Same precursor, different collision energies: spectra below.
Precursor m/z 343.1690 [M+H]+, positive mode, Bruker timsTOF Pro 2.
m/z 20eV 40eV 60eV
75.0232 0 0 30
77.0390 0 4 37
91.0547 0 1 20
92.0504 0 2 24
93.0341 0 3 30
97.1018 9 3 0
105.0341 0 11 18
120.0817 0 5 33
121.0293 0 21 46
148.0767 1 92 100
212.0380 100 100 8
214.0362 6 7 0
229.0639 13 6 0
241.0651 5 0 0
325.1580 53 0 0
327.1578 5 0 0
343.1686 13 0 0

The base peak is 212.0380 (C9H10NO3S+) when the collision energy is low and 148.0767 (C9H10NO+) when it is high.
Determine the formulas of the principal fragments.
325.1580 C16H25N2O3S+; 229.0639 C9H13N2O3S+; 212.0380 C9H10NO3S+; 148.0767 C9H10NO+; 120.0817 C8H10N+; 105.0341 C7H5O+; 92.0504 C6H6N+; 77.0390 C6H5+
Determine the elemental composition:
C16H26N2O4S
Translate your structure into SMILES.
CC(C)(C)CC(O)CNC(=O)c1ccc(S(=O)(=O)NCC)cc1
Give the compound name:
4-(ethylsulfamoyl)-N-(2-hydroxy-4,4-dimethylpentyl)benzamide
